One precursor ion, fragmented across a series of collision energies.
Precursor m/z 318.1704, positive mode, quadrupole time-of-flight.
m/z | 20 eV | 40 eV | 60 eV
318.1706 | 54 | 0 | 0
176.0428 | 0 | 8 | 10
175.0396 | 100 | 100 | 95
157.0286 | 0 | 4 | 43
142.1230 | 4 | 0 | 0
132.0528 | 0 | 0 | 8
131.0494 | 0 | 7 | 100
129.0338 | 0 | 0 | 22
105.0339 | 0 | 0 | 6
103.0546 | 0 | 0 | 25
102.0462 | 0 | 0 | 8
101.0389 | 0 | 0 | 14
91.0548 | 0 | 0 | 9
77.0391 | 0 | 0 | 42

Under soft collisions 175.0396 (C10H7O3+) leads; under hard collisions 131.0494 (C9H7O+) leads.
Q: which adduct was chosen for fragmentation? [M+H]+
Can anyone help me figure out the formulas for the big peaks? 175.0396 C10H7O3+, 157.0286 C10H5O2+, 131.0494 C9H7O+, 129.0338 C9H5O+, 103.0546 C8H7+, 101.0389 C8H5+, 77.0391 C6H5+
Identify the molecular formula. C18H23NO4
What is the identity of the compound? 5-{[2-(propan-2-yl)-1,4-oxazepan-4-yl]methyl}-1-benzofuran-2-carboxylic acid
Compound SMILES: CC(C)C1CN(Cc2ccc3oc(C(=O)O)cc3c2)CCCO1
